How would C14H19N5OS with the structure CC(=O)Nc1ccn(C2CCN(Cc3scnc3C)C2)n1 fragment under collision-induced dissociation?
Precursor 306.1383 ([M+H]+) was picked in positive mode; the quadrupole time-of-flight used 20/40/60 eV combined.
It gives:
strong (>30%): 112.022 [C5H6NS+] 306.139 [C14H20N5OS+]
medium (5-30%): 85.012 195.125 [C9H15N4O+] 207.125 [C10H15N4O+]
weak (<5%): 126.067 [C5H8N3O+] 140.083 [C6H10N3O+] 237.082
Collision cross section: 167.9
